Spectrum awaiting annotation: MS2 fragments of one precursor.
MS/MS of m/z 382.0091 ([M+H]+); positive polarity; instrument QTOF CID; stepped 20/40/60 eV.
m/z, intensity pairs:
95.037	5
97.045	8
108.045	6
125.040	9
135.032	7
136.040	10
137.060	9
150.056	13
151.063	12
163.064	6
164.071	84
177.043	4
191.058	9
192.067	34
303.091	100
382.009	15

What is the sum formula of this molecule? C16H13BrFNO4
Notes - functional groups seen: amide; benzene ring; aryl fluoride; aryl bromide
Molecular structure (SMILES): O=C(COc1ccccc1F)Nc1cc2c(cc1Br)OCCO2
